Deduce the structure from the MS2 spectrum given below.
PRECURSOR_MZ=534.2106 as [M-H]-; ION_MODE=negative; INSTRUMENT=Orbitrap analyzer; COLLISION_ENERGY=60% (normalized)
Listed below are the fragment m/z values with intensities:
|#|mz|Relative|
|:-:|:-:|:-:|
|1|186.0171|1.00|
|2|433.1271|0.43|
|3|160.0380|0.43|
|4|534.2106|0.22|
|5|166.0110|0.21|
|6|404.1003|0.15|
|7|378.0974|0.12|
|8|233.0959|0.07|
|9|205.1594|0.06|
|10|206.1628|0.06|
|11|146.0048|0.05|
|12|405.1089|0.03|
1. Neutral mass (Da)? 535.2195
2. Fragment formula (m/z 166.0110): C8H2F2NO-
3. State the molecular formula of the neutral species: C29H28F3N5O2
4. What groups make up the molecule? amide, tertiary amine, aniline nitrogen, benzene ring, morpholine, pyrimidine, trifluoromethyl
5. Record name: AMG-47a
6. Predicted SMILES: Cc1ccc(C(=O)Nc2cccc(C(F)(F)F)c2)cc1-c1ccc2nc(NCCN3CCOCC3)ncc2c1
